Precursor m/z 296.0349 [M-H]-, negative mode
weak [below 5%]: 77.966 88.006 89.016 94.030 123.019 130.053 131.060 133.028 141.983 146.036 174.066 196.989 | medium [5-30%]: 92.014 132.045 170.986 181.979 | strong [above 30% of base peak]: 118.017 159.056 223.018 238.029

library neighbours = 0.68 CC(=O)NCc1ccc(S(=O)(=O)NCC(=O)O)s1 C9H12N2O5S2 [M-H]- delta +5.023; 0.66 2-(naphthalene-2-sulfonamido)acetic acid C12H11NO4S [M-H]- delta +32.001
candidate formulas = C6H10Cl2FN9 (+0.5 ppm), C11H11N3O5S (+0.8 ppm), C8H15ClF3NO3S (+2.9 ppm), C12H7N7OS (-3.7 ppm), C10H14F2NO3PS (+7.3 ppm); 58 CHNOPSFCl formulas within 10 ppm
formula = C11H11N3O5S
fragments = 238.029 C9H8N3O3S-, 223.018 C9H7N2O3S-, 181.979 C6H2N2O3S-, 159.056 C9H7N2O-, 118.017 C6H2N2O-
groups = carboxylic acid, sulfonamide, pyridine
smiles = O=C(O)CNS(=O)(=O)c1cnc2onc(C3CC3)c2c1
instrument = Bruker timsTOF Pro 2
collision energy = 40 eV
ccs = 159.3
